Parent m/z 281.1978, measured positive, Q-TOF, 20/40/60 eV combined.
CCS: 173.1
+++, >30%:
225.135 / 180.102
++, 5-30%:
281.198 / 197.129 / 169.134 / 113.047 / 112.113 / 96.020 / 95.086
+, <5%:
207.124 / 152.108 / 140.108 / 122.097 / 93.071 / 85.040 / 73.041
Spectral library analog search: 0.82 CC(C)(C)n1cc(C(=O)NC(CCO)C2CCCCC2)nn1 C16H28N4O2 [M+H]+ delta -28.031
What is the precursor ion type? [M+H]+
Monoisotopic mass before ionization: 280.1899
Identify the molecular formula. C14H24N4O2
What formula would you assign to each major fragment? 225.135 C10H17N4O2+, 113.047 C3H5N4O+, 112.113 C7H14N+, 96.020 C3H2N3O+, 95.086 C7H11+
In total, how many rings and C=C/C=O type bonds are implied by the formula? 5
In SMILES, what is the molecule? CC(C)(C)n1cc(C(=O)NC(CO)C2CCCC2)nn1
